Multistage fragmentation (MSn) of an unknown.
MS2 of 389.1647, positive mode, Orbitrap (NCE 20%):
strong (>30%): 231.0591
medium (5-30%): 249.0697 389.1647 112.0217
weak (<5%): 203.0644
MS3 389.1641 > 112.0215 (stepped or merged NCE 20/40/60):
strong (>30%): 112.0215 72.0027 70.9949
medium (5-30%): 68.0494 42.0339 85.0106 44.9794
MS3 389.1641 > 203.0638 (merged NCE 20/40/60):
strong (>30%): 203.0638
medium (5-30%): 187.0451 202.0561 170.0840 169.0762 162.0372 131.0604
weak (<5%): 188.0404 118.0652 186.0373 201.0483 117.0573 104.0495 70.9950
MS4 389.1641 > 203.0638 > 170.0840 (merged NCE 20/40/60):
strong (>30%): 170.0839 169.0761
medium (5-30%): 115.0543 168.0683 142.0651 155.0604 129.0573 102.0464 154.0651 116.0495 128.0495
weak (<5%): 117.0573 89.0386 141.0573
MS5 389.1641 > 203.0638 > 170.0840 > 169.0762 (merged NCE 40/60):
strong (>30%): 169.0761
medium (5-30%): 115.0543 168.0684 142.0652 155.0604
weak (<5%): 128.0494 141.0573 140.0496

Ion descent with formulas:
C19H25N4O3S+ -(C14H19N3O3)-> C5H6NS+
C19H25N4O3S+ -(C8H14N2O3)-> C11H11N2S+ -(HS)-> C11H10N2+ -(H)-> C11H9N2+
Which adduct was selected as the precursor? [M+H]+. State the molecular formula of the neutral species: C19H24N4O3S. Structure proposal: COCC(=O)N1CCN(C(=O)c2cccc(NCc3nc(C)cs3)c2)CC1.
